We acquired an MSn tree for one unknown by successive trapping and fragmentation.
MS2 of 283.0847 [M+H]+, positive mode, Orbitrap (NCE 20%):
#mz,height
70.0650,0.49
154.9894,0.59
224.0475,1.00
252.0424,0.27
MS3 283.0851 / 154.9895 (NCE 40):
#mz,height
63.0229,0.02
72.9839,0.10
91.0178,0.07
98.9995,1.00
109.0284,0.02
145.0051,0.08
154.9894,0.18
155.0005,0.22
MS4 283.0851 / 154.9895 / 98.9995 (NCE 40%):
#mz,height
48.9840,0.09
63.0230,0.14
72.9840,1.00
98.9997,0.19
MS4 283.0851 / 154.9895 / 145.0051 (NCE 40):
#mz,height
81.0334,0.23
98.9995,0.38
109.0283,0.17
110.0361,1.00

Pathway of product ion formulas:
C13H16ClN2O3+, minus C6H12N2O gives C7H4ClO2+, minus C2O2 gives C5H4Cl+
Question: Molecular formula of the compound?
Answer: C13H15ClN2O3
Question: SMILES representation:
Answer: CNC(=O)C1CCCN1C(=O)c1ccc(O)c(Cl)c1
